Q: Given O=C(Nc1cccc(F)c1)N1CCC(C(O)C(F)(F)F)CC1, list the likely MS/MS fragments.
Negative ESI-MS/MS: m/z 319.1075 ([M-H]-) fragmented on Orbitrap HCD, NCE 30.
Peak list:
[68.9953:45[CF3-]  112.0765:100[C6H10NO-]  249.1048:89[C13H14FN2O2-]]
